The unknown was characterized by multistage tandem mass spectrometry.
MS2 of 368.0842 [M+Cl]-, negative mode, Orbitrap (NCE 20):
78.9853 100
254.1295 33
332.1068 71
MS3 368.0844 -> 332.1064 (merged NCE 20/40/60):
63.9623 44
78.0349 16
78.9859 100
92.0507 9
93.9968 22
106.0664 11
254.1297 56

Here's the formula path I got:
C16H19ClN3O3S- -(ClH)-> C16H18N3O3S-
MolecularFormula: C16H19N3O3S. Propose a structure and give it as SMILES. Cc1ccc(N(CC(=O)NCc2ccncc2)S(C)(=O)=O)cc1.
